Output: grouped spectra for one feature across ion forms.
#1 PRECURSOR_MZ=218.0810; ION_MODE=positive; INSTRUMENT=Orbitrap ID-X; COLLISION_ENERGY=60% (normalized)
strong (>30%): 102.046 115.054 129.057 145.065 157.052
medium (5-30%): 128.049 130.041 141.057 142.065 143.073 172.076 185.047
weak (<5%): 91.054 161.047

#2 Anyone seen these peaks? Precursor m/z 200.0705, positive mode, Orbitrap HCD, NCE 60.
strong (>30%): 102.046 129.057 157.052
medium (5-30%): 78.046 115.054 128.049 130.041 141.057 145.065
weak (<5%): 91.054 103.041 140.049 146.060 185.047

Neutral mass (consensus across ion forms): 217.0737 from 218.0810 as [M+H]+, 217.0738 from 200.0705 as [M+H-H2O]+
{"formula": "C12H11NO3", "fragments": "from the [M+H]+ precursor, 185.047 C11H7NO2+, 172.076 C11H10NO+, 157.052 C10H7NO+, 141.057 C10H7N+, 129.057 C9H7N+", "smiles": "COc1cccc(-c2c[nH]cc2C(=O)O)c1"}
